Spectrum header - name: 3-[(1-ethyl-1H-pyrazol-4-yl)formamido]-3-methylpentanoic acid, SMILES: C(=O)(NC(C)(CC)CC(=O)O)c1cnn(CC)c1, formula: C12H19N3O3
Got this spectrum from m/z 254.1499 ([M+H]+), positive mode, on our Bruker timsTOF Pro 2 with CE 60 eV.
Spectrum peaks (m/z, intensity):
68.013 / 21
69.045 / 11 C3H5N2+
95.025 / 100 C4H3N2O+
97.078 / 3 C5H9N2+
123.057 / 9 C6H7N2O+
